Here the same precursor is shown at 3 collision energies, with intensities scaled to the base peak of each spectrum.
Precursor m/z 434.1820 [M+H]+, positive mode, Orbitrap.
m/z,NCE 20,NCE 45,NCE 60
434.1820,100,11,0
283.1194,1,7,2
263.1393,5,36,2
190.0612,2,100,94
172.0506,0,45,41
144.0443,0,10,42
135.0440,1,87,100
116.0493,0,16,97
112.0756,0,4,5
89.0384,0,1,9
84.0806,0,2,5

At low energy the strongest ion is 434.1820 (C23H24N5O4+), but at high energy 135.0440 (C8H7O2+) outgrows it.
1. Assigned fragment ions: 263.1393 C14H19N2O3+, 172.0506 C9H6N3O+, 144.0443 C9H6NO+, 135.0440 C8H7O2+, 116.0493 C8H6N+
2. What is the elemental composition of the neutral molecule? C23H23N5O4
3. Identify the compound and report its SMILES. O=C(NCc1ccc2c(c1)OCO2)C1CCCN(C(=O)c2cc(-c3ccncc3)n[nH]2)C1
4. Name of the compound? N-[(2H-1,3-BENZODIOXOL-5-YL)METHYL]-1-[5-(PYRIDIN-4-YL)-1H-PYRAZOLE-3-CARBONYL]PIPERIDINE-3-CARBOXAMIDE
